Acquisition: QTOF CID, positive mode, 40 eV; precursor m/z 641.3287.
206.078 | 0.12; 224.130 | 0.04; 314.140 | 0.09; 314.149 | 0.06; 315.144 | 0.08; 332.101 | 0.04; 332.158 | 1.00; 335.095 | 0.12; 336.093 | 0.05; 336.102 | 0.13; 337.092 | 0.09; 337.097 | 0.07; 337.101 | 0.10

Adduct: [2M+Na]+
Formula: C15H23N3O4
Smiles: CC(C)c1noc(CC2(O)CCCN(C(=O)C3(O)CC3)C2)n1
